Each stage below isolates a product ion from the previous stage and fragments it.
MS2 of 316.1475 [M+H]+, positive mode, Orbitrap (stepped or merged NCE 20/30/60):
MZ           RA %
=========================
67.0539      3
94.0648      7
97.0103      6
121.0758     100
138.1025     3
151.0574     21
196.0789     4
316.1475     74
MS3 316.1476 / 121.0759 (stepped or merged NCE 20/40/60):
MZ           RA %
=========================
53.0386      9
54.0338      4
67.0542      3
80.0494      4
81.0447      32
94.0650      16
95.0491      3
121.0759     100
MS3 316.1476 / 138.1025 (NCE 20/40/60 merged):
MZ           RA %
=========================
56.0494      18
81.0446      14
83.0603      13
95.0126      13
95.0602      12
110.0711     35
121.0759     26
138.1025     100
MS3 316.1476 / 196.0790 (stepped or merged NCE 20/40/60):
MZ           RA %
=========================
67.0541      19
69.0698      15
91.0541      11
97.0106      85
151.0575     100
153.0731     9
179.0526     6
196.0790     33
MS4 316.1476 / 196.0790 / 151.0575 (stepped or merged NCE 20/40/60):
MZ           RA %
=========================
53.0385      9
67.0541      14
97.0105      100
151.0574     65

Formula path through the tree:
C17H22N3OS+, minus C10H13NOS gives C7H9N2+
C17H22N3OS+, minus C10H10OS gives C7H12N3+
C17H22N3OS+, minus C7H8N2 gives C10H14NOS+, minus CH3NO gives C9H11S+
So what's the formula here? C17H21N3OS. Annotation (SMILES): O=C(NC1CCn2nccc2C1)C1(c2cccs2)CCCC1.
